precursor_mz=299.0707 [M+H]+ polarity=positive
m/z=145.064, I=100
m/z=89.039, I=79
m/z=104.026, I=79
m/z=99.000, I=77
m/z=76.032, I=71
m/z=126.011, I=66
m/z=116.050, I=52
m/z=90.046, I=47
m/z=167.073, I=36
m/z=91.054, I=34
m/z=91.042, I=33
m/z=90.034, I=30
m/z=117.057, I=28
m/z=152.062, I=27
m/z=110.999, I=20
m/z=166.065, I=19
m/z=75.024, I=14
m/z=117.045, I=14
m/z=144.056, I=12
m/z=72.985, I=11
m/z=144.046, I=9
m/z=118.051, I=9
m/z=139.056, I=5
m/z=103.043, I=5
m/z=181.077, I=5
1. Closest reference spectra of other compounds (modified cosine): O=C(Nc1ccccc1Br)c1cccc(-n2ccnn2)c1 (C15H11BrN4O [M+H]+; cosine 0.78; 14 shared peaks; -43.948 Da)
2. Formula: C15H11ClN4O
3. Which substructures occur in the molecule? amide, benzene ring, aryl chloride
4. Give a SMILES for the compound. c1cc(NC(=O)c2ccc(-n3ccnn3)cc2)ccc1Cl
5. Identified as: N-(4-chlorophenyl)-4-(1H-1,2,3-triazol-1-yl)benzamide
6. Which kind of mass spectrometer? Bruker timsTOF Pro 2
7. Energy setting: 60 eV
8. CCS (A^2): 181.2
